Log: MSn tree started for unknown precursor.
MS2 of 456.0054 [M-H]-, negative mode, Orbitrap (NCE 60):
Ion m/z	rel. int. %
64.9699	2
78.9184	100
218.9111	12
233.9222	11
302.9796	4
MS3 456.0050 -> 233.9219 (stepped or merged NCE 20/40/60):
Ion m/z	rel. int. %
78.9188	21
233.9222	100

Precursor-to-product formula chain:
C17H19BrN3O3S2- -(C11H14N2OS)-> C6H5BrNO2S-
Q: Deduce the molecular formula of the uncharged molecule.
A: C17H20BrN3O3S2
Q: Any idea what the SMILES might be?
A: CC(NC(=O)N1CCN(S(=O)(=O)c2cccc(Br)c2)CC1)c1cccs1
